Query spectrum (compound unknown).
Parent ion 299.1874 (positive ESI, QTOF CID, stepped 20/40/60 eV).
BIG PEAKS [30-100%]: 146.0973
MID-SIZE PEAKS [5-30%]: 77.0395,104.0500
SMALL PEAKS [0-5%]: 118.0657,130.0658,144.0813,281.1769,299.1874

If [M+H]+ is correct, the neutral compound is 299.1874 - 1.0073 = 298.1801 Da.
Mass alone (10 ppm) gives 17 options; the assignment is C17H22N4O, error +2.6 ppm, RDBE 9.
Reading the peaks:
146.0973 C10H12N+, loss of C7H11N3O
144.0813 C10H10N+, loss of C7H13N3O
104.0500 C7H6N+, loss of C10H17N3O
77.0395 C6H5+, loss of C11H18N4O; phenyl
Q: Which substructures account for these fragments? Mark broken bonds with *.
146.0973 *C1CCCN1c1ccccc1
144.0813 *C1CCCN1c1ccccc1
104.0500 *CN(*)c1ccccc1
77.0395 *c1ccccc1
Structure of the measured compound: 1-phenyl-N-[1-(propan-2-yl)-1H-pyrazol-3-yl]pyrrolidine-2-carboxamide, C17H22N4O, CC(C)n1ccc(NC(=O)C2CCCN2c2ccccc2)n1.
